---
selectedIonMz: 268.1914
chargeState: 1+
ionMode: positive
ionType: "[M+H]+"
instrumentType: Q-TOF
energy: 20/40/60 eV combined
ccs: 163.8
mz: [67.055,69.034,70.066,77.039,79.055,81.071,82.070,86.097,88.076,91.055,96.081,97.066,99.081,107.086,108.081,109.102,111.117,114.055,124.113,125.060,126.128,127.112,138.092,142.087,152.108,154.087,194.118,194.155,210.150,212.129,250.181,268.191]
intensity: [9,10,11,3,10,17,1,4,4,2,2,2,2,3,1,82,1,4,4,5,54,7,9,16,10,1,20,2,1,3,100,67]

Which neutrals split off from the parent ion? H2O (water) to 250.181
Proposed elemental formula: C15H25NO3
Which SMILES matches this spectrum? C=CC1OCCC1C(=O)NC1CC(C)(C)OC1(C)C
Library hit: rac-(2R,3S)-2-ethenyl-N-(2,2,5,5-tetramethyloxolan-3-yl)oxolane-3-carboxamide
